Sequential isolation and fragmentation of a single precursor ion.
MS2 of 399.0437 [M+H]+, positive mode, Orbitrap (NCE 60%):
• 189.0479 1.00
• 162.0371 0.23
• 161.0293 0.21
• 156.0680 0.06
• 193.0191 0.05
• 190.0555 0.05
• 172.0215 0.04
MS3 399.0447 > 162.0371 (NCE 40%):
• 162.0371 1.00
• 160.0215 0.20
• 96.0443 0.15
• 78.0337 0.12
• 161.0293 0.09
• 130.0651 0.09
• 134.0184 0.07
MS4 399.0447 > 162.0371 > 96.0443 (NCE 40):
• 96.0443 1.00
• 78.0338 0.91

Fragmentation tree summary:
C17H14F3N2O2S2+ -(C8H6F3NO2S)-> C9H8NS+
Q: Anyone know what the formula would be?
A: C17H13F3N2O2S2
Q: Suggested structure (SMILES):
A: O=S(=O)(NCc1ccnc(-c2ccsc2)c1)c1ccccc1C(F)(F)F
